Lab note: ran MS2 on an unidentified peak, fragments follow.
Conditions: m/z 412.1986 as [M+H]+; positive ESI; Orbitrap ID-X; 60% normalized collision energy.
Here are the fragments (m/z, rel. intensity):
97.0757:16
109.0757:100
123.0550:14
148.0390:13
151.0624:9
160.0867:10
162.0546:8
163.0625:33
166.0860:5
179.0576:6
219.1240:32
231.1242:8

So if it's [M+H]+, the molecule itself is 412.1986 - 1.0073 = 411.1913 Da.
A 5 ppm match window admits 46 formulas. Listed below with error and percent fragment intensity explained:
C18H26FN5O5 -1.2 ppm, 100%
C21H25N5O4 +1.6 ppm, 100%
C17H29F3N3O3P +3.6 ppm, 88%
C16H26ClN9O2 +3.7 ppm, 100%
C15H26N9O3P +4.1 ppm, 100%
Coverage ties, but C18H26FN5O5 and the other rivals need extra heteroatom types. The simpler C21H25N5O4 is right (+1.6 ppm; RDBE 12).
Major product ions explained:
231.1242 C12H15N4O+, loss of C9H11NO3
219.1240 C11H15N4O+, loss of C10H11NO3
179.0576 C9H9NO3+, loss of C12H17N4O
166.0860 C9H12NO2+, loss of C12H14N4O2
162.0546 C9H8NO2+, loss of C12H18N4O2
148.0390 C8H6NO2+, loss of C13H20N4O2
123.0550 C6H7N2O+, loss of C15H19N3O3
109.0757 C6H9N2+, loss of C15H17N3O4
97.0757 C5H9N2+, loss of C16H17N3O4
Substructures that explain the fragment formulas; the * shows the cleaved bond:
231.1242 *Cn1c(-n2nc(C)cc2C)nc(C)c(C)c1=O
219.1240 *n1c(-n2nc(C)cc2C)nc(C)c(C)c1=O
179.0576 *C(=O)Nc1ccc(OC)cc1OC
123.0550 *c1nc(C)c(C)c(=O)n1*
This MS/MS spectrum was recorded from c1(C)cc(C)nn1-c1nc(C)c(C)c(=O)n1CC(=O)Nc1ccc(OC)cc1OC, which has the formula C21H25N5O4.
Isomers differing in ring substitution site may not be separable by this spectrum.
